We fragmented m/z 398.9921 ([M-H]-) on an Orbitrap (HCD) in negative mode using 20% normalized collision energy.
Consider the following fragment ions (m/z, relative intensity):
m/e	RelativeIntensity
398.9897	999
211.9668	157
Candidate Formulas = C17H9Cl2F3N2O2 (+0.1 ppm), C21H5F5OS (+3.1 ppm), C12H11F3N2O6S2 (-4.2 ppm); 123 CHNOPSFCl formulas within 5 ppm
Formula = C17H9Cl2F3N2O2
Fragments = 211.9668 C9H4Cl2NO-
Rdbe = 12
Groups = amide; nitrile; benzene ring; trifluoromethyl; aryl chloride
Name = TPC2-A1-N
Smiles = N#CC(C(=O)Nc1ccc(C(F)(F)F)cc1)=C(O)c1cc(Cl)cc(Cl)c1
